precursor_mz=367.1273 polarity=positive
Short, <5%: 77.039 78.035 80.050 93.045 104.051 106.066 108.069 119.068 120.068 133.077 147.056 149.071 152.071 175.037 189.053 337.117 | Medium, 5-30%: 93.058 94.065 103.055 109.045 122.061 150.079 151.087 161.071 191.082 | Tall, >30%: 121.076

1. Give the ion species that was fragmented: [M+H]+
2. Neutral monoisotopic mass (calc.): 366.1191
3. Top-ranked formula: C18H17F3N2O3
4. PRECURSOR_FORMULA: C18H18F3N2O3+
5. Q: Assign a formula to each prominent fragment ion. 161.071 C9H9N2O+; 151.087 C8H11N2O+; 150.079 C8H10N2O+; 122.061 C7H8NO+; 121.076 C7H9N2+; 103.055 C8H7+; 94.065 C6H8N+; 93.058 C6H7N+
6. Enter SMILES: O=C(CCc1ccccc1OC(F)(F)F)Nc1cnc2c(c1)COCC2
7. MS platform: Bruker timsTOF Pro 2
8. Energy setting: 60 eV
9. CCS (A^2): 180.8
